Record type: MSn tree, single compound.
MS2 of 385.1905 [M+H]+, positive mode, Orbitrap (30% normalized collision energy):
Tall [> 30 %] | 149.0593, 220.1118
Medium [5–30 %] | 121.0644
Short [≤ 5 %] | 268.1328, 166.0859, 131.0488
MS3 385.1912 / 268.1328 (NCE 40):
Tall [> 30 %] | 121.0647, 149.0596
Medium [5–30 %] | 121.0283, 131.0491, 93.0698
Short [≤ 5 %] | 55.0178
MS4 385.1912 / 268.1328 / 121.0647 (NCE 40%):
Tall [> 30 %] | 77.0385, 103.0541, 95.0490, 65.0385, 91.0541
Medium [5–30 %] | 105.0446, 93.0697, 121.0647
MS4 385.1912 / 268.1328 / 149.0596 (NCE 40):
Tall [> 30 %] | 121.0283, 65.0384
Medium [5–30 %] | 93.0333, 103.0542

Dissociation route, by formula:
C25H25N2O2+, minus C8H7N gives C17H18NO2+, minus C9H9NO gives C8H9O+
C25H25N2O2+, minus C8H7N gives C17H18NO2+, minus C8H9N gives C9H9O2+
FORMULA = C25H24N2O2
SMILES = CCOc1ccccc1C(=O)NCC(c1ccccc1)c1c[nH]c2ccccc12
